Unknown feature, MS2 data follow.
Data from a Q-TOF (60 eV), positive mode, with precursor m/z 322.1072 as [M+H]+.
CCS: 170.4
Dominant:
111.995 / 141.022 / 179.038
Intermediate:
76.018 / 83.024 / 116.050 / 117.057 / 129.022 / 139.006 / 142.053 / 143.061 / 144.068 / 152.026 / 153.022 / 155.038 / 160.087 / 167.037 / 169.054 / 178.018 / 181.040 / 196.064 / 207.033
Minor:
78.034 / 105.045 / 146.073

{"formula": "C14H16ClN5O2", "smiles": "n1cccc(Cl)c1N1CCC(NC(C)=O)(c2nc(C)no2)C1"}
